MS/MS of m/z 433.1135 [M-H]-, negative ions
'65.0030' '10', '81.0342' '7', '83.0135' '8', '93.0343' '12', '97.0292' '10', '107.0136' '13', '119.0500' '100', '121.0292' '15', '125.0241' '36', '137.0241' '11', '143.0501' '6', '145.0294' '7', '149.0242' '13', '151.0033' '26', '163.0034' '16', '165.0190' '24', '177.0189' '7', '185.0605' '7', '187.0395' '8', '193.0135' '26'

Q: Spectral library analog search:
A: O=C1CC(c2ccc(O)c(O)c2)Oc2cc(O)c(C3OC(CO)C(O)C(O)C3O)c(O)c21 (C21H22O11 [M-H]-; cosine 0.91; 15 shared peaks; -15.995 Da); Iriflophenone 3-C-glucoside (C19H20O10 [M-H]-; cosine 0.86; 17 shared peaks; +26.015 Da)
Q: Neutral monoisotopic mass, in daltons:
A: 434.1213
Q: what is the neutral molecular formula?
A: C21H22O10
Q: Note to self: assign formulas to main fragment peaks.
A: 151.0033 C7H3O4-; 125.0241 C6H5O3-; 119.0500 C8H7O-
Q: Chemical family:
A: Flavonoid glycosides
Q: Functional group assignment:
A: ketone, phenol, alcohol, benzene ring
Q: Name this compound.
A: Naringenin-6-C-glucoside
Q: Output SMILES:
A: O=C1CC(c2ccc(O)cc2)Oc2cc(O)c(C3OC(CO)C(O)C(O)C3O)c(O)c21
Q: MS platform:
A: Orbitrap ID-X
Q: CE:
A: NCE 60
